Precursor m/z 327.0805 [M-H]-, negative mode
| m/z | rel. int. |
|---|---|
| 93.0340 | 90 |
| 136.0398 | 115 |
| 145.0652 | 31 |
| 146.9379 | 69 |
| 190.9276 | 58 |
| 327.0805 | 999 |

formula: C17H16N2O3S
precursor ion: C17H15N2O3S-
fragments: 145.0652 C10H9O-, 136.0398 C7H6NO2-, 93.0340 C6H5O-
rdbe: 11
smiles: O=C(NN=Cc1cccc(OC2CSC2)c1)c1ccccc1O
instrument: Orbitrap ID-X
collision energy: 20% (normalized)
